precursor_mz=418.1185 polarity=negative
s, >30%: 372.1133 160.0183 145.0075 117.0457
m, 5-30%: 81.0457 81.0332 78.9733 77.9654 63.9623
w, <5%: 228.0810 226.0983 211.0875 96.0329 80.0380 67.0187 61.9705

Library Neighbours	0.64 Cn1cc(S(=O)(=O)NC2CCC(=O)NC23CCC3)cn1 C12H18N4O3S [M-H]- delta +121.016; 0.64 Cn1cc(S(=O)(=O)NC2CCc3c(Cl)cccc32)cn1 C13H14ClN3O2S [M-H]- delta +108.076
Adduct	[M+HCOO]-
Candidate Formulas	C11H20N9O2PS (+1.3 ppm), C17H19N5O3S (-1.5 ppm), C17H17ClFN7 (-4.0 ppm), C17H16FN5O4 (+4.5 ppm), C14H20FN5O4S (-4.6 ppm); 53 CHNOPSFCl formulas within 5 ppm
Formula	C17H19N5O3S
Neutral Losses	CH2O2 (formic acid from the adduct) to 372.1133
Smiles	c1nc(S(=O)(=O)N2CCC(C(=O)Nc3cccc(C#N)c3)CC2)cn1C
Instrument	Orbitrap ID-X, MSn scans merged into one pseudo-MS2
Collision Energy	NCE 15/20/40/60 merged
